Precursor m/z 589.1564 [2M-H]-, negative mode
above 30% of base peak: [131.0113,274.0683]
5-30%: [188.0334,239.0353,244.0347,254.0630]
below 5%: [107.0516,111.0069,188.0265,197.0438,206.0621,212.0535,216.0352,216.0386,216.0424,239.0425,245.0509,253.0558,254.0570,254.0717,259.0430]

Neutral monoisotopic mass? 295.0820. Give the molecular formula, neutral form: C15H12F3NO2. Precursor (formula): C30H23F6N2O4-. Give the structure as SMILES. c1cc(F)c(F)c(F)c1C(=O)N(C)Cc1cccc(O)c1. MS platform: Bruker timsTOF Pro 2. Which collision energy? 60 eV. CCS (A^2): 221.1.
